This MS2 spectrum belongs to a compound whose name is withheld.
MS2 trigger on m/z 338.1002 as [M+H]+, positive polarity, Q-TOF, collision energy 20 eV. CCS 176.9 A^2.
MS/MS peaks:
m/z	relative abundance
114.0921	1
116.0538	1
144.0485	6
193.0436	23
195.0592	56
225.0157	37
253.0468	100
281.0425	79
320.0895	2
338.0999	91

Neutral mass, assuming [M+H]+: 338.1002 - 1.0073 = 337.0929 Da.
82 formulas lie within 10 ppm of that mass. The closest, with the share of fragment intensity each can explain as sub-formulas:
C10H22F2NO5PS +1.4 ppm, 100%
C15H19N3O2S2 +3.1 ppm, 100%
C12H15ClF3N5O +3.6 ppm, 100%
C11H15F3N5O2P +4.1 ppm, 100%
Tie-break: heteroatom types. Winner C15H19N3O2S2 (+3.1 ppm, RDBE 8); runner-up C12H15ClF3N5O needs more element kinds.
Key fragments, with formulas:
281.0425 C12H13N2O2S2+, loss of C3H7N
253.0468 C11H13N2OS2+, loss of C4H7NO
225.0157 C9H9N2OS2+, loss of C6H11NO
195.0592 C9H11N2OS+, loss of C6H9NOS
193.0436 C9H9N2OS+, loss of C6H11NOS
144.0485 C6H10NOS+, loss of C9H10N2OS
Candidate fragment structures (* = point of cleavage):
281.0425 *C(=O)C(C)SCc1nc2sc(C)c(C)c2c(=O)[nH]1
253.0468 *C(C)SCc1nc2sc(C)c(C)c2c(=O)[nH]1
225.0157 *SCc1nc2sc(C)c(C)c2c(=O)[nH]1
195.0592 *Cc1nc2sc(C)c(C)c2c(=O)[nH]1
It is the C15H19N3O2S2 compound drawn as [nH]1c(CSC(C)C(=O)NC2CC2)nc2sc(C)c(C)c2c1=O.
